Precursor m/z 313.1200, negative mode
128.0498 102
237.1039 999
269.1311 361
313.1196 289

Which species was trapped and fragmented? [M-H]-
Neutral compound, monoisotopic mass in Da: 314.1267
Possible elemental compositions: C17H18N2O4 (+2.0 ppm), C18H14N6 (-2.3 ppm), C14H22ClF3O2 (+3.9 ppm); 48 CHNOPSFCl formulas within 10 ppm
Empirical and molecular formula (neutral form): C17H18N2O4
Peak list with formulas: 269.1311 C16H17N2O2-, 237.1039 C15H13N2O-, 128.0498 C9H6N-
What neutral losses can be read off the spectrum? CO2 (carbon dioxide) to 269.1311
Moieties: carboxylic acid, amide, methoxy, benzene ring, pyridine, pyrrolidine
Putative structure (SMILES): COCC1(C(=O)O)CCN(C(=O)c2ccc3cccnc3c2)C1
Instrument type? Bruker timsTOF Pro 2
Which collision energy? 20 eV
CCS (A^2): 179.7
